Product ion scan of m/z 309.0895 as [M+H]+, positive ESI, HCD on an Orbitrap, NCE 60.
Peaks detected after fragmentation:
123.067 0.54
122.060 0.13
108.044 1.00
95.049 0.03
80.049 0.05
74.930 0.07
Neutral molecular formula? C14H16N2O4S. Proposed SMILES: COc1ccc(NS(=O)(=O)c2cc(N)ccc2OC)cc1.
